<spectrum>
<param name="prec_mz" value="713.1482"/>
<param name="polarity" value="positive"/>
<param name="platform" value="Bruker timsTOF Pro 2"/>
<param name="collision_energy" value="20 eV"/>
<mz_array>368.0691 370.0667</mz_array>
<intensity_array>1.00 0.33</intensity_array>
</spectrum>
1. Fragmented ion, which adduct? [2M+Na]+
2. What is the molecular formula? C16H13ClFN5O
